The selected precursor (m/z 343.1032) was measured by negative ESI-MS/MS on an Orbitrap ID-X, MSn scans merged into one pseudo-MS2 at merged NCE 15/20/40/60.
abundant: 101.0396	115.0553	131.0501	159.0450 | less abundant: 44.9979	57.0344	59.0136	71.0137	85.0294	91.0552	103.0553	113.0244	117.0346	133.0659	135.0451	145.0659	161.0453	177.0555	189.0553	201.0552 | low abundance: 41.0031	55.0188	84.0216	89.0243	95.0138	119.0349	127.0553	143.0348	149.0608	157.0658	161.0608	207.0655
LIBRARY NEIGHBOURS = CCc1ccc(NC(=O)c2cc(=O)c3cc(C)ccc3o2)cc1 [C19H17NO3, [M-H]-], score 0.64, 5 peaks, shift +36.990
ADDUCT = [M+HCOO]-
NEUTRAL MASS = 298.1053
CANDIDATE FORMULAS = C14H18O7 (-0.9 ppm), C10H14F4N4O2 (-1.0 ppm), C15H22O2S2 (-3.8 ppm), C12H24Cl2N2S (+4.3 ppm), C7H15F5N4O3 (-4.8 ppm); 21 CHNOPSFCl formulas within 5 ppm
FORMULA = C14H18O7
FRAGMENTS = 189.0553 C11H9O3-, 159.0450 C10H7O2-, 131.0501 C9H7O-, 115.0553 C9H7-, 103.0553 C8H7-, 101.0396 C8H5-, 91.0552 C7H7-, 59.0136 C2H3O2-
CLASS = Organooxygen compounds / Carbohydrates and carbohydrate conjugates
SMILES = O=C(Cc1ccccc1)OC1C(O)OC(CO)C(O)C1O
